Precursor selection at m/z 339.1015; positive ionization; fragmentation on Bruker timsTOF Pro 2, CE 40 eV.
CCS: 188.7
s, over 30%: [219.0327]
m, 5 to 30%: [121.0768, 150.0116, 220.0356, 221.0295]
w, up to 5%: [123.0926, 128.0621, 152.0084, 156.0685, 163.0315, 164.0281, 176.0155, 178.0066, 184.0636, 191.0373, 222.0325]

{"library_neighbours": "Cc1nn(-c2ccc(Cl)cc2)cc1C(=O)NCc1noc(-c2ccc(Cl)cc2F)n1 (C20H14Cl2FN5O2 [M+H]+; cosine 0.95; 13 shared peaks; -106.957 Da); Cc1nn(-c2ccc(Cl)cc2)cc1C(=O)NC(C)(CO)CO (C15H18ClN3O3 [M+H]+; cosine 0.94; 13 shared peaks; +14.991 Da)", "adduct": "[M+H]+", "formula": "C18H15ClN4O", "smiles": "Cc1nn(-c2ccc(Cl)cc2)cc1C(=O)N1CCc2cnccc21"}
